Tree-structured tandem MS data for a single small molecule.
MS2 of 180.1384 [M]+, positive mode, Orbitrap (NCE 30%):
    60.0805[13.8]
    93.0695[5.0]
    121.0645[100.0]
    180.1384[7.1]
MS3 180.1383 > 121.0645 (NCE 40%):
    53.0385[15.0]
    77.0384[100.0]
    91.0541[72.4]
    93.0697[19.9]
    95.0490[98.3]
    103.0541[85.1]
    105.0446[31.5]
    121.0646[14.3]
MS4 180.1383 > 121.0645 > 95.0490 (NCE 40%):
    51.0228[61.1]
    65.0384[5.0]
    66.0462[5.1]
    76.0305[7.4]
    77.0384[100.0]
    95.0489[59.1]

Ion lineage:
C11H18NO+ -(C3H9N)-> C8H9O+ -(C2H2)-> C6H7O+
1. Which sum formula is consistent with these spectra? C11H18NO+
2. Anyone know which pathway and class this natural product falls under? Alkaloids; Tyrosine alkaloids; Phenylethylamines
3. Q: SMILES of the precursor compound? C[N+](C)(C)CCc1ccc(O)cc1
4. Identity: Candicine
